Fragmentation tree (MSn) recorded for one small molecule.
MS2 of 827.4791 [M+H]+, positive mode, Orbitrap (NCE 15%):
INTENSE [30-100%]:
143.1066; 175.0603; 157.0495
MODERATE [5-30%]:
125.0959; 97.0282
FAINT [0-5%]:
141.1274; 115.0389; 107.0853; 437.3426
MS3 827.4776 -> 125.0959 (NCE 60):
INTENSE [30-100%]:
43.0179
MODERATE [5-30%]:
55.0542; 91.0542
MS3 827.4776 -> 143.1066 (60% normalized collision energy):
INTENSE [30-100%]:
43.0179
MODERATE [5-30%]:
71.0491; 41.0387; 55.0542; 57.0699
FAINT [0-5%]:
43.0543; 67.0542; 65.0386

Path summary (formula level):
C43H71O15+ -(C35H58O14)-> C8H13O+
C43H71O15+ -(C35H56O13)-> C8H15O2+
What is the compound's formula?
C43H70O15
What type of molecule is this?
Lipids and lipid-like molecules > Steroids and steroid derivatives > Steroidal glycosides
Substance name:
Astragaloside II
In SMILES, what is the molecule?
CC(=O)OC1C(OC2CCC34CC35CCC3(C)C(C6(C)CCC(C(C)(C)O)O6)C(O)CC3(C)C5CC(OC3OC(CO)C(O)C(O)C3O)C4C2(C)C)OCC(O)C1O
